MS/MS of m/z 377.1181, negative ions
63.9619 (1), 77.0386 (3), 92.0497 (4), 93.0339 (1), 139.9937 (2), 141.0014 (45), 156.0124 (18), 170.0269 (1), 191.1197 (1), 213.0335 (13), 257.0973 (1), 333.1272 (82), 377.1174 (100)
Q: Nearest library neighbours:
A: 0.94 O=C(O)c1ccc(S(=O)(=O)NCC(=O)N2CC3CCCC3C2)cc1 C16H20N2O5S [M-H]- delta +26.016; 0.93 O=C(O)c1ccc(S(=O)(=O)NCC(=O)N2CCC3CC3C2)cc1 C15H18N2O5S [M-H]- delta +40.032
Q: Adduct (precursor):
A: [M-H]-
Q: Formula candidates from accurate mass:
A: C18H22N2O5S (+1.1 ppm), C12H20F5N4O2P (+2.6 ppm), C13H23ClN6O3S (+3.4 ppm), C13H22F4N2O4S (+4.6 ppm); 132 CHNOPSFCl formulas within 10 ppm
Q: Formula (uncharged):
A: C18H22N2O5S
Q: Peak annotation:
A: 333.1272 C17H21N2O3S-; 213.0335 C8H9N2O3S-; 156.0124 C6H6NO2S-; 141.0014 C6H5O2S-; 92.0497 C6H6N-
Q: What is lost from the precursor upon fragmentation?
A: CO2 (carbon dioxide) to 333.1272
Q: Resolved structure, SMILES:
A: O=C(O)c1ccc(S(=O)(=O)NCC(=O)N2C3CCC2CC2(CC2)C3)cc1
Q: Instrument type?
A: Bruker timsTOF Pro 2
Q: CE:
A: stepped 20/40/60 eV
Q: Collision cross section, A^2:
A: 193.5
